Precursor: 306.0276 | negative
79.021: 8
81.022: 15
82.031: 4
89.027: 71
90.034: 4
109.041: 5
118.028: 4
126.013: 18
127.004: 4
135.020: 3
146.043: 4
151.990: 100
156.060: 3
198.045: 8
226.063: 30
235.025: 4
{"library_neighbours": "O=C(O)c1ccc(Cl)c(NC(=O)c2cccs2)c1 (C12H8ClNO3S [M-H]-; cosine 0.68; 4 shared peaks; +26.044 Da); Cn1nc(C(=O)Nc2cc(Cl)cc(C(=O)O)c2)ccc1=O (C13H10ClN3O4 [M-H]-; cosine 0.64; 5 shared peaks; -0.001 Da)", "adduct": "[M-H]-", "formula": "C13H10ClN3O4", "smiles": "Cn1nc(C(=O)Nc2cc(C(=O)O)ccc2Cl)ccc1=O", "name": "4-chloro-3-(1-methyl-6-oxo-1,6-dihydropyridazine-3-amido)benzoic acid", "instrument": "Bruker timsTOF Pro 2", "collision_energy": "40 eV", "ccs": "168.8"}
